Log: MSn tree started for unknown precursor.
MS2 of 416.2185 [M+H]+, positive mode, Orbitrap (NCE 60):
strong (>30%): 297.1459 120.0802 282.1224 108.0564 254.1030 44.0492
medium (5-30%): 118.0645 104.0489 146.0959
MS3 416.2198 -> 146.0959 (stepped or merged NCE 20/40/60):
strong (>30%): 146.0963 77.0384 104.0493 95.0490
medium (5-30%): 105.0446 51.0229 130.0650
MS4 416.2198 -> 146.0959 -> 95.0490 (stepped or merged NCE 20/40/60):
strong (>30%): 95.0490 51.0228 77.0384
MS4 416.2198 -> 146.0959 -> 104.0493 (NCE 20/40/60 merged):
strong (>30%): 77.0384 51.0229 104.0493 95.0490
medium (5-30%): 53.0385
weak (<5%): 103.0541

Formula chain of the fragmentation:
C23H26N7O+ -(C13H14N6O)-> C10H12N+ -(C3H6)-> C7H6N+
1. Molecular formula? C23H25N7O
2. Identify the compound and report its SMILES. COc1ccc(Nc2nc(N3CCN(c4ccccc4)CC3)c3cnn(C)c3n2)cc1
